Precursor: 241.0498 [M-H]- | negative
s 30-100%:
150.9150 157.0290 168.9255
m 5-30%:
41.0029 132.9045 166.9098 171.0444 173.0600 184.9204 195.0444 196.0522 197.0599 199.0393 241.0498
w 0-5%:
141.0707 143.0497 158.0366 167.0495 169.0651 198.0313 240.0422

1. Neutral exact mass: 242.0579
2. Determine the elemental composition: C14H10O4
3. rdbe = 10
4. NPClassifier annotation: Shikimates and Phenylpropanoids / Isoflavonoids / 2-arylbenzofurans
5. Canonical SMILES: Oc1cc(O)cc(-c2cc3ccc(O)cc3o2)c1
6. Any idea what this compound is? Moracin M
7. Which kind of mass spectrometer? Orbitrap ID-X
8. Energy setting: NCE 45
